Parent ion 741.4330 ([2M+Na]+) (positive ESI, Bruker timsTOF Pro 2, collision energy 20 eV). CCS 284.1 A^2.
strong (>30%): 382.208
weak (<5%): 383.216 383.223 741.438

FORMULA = C20H29N3O3
PRECURSOR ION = C40H58N6NaO6+
